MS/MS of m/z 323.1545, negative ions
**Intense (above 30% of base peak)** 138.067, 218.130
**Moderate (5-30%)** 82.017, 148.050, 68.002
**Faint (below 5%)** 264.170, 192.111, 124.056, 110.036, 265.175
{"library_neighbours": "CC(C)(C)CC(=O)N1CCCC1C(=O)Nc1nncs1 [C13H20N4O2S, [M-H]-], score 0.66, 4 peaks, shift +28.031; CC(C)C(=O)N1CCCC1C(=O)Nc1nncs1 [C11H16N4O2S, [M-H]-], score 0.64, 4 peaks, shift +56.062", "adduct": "[M-H]-", "candidate_formulas": "C15H24N4O2S (-0.7 ppm), C17H25ClN2O2 (+4.1 ppm), C11H20N10S (+7.6 ppm); 32 CHNOPSFCl formulas within 10 ppm", "formula": "C15H24N4O2S", "smiles": "CCOC1CC(N(C)CC(=O)Nc2nncs2)C12CCCC2", "instrument": "Bruker timsTOF Pro 2", "collision_energy": "60 eV", "ccs": "183.6"}
